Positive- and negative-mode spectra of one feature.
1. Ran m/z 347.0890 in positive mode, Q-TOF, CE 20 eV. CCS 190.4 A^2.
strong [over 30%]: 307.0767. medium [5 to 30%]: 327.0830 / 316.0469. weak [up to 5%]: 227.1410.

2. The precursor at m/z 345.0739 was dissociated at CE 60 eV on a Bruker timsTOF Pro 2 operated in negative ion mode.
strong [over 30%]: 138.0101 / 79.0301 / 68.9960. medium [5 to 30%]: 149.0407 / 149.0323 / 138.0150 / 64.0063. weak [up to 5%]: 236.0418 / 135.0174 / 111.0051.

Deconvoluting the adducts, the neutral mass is 346.0817 from 347.0890 as [M+H]+, 346.0812 from 345.0739 as [M-H]-.
{"formula": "C14H14ClF3N4O", "fragments": "from the [M-H]- precursor, 149.0323 C5H4F3N2-, 135.0174 C4H2F3N2-, 79.0301 C4H3N2-, 68.9960 CF3-", "smiles": "CNC(=O)c1ccc(Cl)c(NCc2cc(C(F)(F)F)nn2C)c1"}
